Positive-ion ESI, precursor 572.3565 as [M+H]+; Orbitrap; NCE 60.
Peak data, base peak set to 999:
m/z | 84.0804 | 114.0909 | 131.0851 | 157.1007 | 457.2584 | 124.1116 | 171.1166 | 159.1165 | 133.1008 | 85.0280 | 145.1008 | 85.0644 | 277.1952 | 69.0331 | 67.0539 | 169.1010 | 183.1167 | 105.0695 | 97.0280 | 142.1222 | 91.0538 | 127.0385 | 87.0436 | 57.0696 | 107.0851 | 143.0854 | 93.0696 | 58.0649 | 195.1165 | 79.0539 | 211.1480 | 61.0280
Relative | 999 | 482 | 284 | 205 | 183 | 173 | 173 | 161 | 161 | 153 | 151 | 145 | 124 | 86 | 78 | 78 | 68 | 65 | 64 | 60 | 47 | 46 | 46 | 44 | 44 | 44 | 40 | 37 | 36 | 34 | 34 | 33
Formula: C33H49NO7
Groups: alcohol, secondary amine, glycoside, benzene ring, piperidine
Smiles: Cc1c(C(C)C2NCC(C)CC2O)ccc2c1CC1C2CC=C2CC(OC3OC(CO)C(O)C(O)C3O)CCC21C
Name: Veratrosine
Reported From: Veratrum dahuricum, Veratrum viride, Veratrum nigrum
